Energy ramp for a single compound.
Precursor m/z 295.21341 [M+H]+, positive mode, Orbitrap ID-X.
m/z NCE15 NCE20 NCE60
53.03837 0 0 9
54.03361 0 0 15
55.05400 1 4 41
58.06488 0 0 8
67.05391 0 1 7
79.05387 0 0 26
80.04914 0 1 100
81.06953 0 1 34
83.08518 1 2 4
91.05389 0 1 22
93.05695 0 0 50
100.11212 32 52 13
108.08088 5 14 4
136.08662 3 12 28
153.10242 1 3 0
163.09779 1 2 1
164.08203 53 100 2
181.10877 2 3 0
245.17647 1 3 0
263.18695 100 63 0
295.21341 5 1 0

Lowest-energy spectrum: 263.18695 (C14H23N4O+) on top. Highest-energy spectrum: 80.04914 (C5H6N+) on top.
1. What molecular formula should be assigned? C15H26N4O2
2. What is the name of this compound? N-(2-ethyl-2-methoxybutyl)-1-[(1H-1,2,3-triazol-5-yl)methyl]cyclobutane-1-carboxamide
3. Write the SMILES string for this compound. CCC(CC)(CNC(=O)C1(Cc2cn[nH]n2)CCC1)OC
